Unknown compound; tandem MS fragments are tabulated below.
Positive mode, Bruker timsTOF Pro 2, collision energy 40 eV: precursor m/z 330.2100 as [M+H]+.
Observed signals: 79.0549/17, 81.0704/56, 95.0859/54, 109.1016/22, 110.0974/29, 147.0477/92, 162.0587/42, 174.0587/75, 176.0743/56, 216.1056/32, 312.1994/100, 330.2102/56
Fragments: 312.1994 C17H30NO2S+, 176.0743 C7H14NO2S+, 174.0587 C7H12NO2S+, 147.0477 C6H11O2S+, 81.0704 C6H9+
Formula: C17H31NO3S
Groups: alcohol, tertiary amine, pyrrolidine
Smiles: C1(O)(CN2CCCC2CCC2CCCC2)CCS(=O)(=O)CC1
